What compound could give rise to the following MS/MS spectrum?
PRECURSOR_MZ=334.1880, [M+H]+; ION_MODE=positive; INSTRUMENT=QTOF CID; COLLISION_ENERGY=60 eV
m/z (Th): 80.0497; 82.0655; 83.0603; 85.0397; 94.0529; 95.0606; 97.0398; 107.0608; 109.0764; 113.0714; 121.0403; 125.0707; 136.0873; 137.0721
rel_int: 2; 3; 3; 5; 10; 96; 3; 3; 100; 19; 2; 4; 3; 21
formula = C16H23N5O3
smiles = CCn1cc(OC2COCC2NC(=O)CCc2ccnn2C)cn1
name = N-[(3S,4S)-4-[(1-ethyl-1H-pyrazol-4-yl)oxy]oxolan-3-yl]-3-(1-methyl-1H-pyrazol-5-yl)propanamide
